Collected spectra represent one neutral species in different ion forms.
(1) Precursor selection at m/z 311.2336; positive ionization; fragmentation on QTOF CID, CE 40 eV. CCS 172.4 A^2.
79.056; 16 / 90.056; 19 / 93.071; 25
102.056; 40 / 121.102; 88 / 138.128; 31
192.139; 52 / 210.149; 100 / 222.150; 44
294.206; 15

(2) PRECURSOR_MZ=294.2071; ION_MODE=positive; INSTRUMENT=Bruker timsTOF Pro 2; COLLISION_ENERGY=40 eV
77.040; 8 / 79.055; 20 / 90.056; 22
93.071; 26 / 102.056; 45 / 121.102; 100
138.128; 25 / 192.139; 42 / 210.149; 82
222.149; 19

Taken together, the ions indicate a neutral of 310.2263 from 311.2336 as [M+H]+; 310.2264 from 294.2071 as [M+H-NH3]+.
1. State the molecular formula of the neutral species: C17H30N2O3
2. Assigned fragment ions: from the [M+H-NH3]+ precursor, 210.149 C12H20NO2+; 192.139 C12H18NO+; 121.102 C9H13+; 102.056 C4H8NO2+; 93.071 C7H9+
3. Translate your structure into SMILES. NC1CC2CCCC(C1)C2NC(=O)CCOC1CCOCC1
4. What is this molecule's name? N-{3-aminobicyclo[3.3.1]nonan-9-yl}-3-(oxan-4-yloxy)propanamide
